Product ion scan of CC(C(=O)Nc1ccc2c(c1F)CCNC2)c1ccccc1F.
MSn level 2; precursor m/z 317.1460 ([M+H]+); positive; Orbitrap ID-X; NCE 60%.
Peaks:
> 30 %: 138.071	123.060	103.054 | 5–30 %: 132.068	118.065	91.054 | ≤ 5 %: 157.076	150.071	147.091	142.052	130.065	95.049
